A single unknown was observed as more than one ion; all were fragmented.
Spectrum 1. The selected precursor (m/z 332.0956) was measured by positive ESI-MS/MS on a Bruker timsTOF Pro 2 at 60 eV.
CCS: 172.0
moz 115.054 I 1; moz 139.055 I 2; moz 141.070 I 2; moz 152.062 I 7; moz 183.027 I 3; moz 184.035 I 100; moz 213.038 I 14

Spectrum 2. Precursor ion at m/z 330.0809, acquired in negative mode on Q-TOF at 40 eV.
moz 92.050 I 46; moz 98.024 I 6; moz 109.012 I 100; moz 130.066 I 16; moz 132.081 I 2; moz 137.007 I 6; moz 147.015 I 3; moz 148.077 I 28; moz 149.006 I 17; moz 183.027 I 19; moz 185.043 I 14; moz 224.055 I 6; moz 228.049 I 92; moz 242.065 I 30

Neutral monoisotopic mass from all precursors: 331.0883 from 332.0956 as [M+H]+; 331.0882 from 330.0809 as [M-H]-.
Q: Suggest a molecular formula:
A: C17H17NO4S
Q: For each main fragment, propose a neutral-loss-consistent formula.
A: from the [M+H]+ precursor, 213.038 C13H9OS+; 184.035 C12H8S+
Q: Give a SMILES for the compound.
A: CC(O)(CNC(=O)c1ccccc1Sc1ccccc1)C(=O)O
Q: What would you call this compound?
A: 2-hydroxy-2-methyl-3-{[2-(phenylsulfanyl)phenyl]formamido}propanoic acid
